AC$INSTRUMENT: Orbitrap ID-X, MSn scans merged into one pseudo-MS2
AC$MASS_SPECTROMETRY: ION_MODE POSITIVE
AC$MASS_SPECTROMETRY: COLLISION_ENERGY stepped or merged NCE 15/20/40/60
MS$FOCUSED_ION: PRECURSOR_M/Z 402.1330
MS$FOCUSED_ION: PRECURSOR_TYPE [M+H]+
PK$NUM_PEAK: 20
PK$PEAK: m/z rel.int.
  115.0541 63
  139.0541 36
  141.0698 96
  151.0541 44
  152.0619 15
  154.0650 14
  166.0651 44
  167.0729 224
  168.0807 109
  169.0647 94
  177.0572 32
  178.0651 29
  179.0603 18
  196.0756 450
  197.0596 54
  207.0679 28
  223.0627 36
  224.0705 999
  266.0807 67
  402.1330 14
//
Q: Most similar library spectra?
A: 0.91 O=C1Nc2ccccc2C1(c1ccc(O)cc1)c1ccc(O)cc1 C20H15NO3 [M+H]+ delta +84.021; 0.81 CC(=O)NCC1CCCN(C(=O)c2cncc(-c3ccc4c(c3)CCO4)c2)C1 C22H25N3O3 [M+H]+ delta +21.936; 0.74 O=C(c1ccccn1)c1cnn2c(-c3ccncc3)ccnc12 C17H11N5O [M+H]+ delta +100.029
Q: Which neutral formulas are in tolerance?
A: C22H21F2NO2S (-1.0 ppm), C24H19NO5 (-1.5 ppm), C25H23NS2 (-3.7 ppm), C12H22F2N5O6P (-4.6 ppm); 72 CHNOPSFCl formulas within 5 ppm
Q: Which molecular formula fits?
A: C24H19NO5
Q: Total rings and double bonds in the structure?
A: 16
Q: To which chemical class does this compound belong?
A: Phenol esters
Q: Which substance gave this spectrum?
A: Oxyphenisatin acetate
Q: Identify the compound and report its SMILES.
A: CC(=O)Oc1ccc(C2(c3ccc(OC(C)=O)cc3)C(=O)Nc3ccccc32)cc1
